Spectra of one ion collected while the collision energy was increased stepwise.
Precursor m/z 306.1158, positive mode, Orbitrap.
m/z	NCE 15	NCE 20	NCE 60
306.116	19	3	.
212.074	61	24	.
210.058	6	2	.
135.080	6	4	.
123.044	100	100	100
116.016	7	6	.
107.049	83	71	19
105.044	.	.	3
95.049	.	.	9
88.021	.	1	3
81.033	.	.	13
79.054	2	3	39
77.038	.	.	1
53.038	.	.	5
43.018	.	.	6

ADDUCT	[M+H]+
FRAGMENTS	212.074 C10H14NO2S+; 123.044 C7H7O2+; 107.049 C7H7O+; 81.033 C5H5O+; 79.054 C6H7+
FORMULA	C16H19NO3S
SMILES	Cc1cc(C(=O)N2CCSC(c3ccco3)CC2)c(C)o1
